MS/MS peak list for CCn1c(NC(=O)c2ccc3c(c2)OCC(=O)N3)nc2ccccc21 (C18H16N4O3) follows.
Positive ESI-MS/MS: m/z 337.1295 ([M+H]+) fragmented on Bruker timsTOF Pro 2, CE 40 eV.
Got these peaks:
92.050   37 C6H6N+
106.029   37 C6H4NO+
120.045   26 C7H6NO+
134.072   25 C7H8N3+
148.040   180 C8H6NO2+
162.103   242 C9H12N3+
176.035   999 C9H6NO3+
CCS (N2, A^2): 182.6
